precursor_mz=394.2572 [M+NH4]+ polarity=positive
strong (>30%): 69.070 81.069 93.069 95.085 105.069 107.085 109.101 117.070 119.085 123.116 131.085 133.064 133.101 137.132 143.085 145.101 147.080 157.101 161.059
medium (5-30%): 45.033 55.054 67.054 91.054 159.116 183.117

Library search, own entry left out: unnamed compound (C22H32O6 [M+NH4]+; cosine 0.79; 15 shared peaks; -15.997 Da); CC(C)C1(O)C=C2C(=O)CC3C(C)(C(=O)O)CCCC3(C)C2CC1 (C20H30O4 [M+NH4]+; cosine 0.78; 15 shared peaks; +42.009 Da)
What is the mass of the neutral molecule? 376.2250
Based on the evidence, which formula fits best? C22H32O5
Fragment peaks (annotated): 95.085 C7H11+, 81.069 C6H9+, 69.070 C5H9+
What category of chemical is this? Diterpenoids
NPClassifier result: Terpenoids / Diterpenoids
SMILES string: CC(=O)OCC(=CC(=O)O)CCC1C(C=O)=CCC2C(C)(C)CCCC12C
Instrument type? Orbitrap ID-X
Collision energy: 60% (normalized)
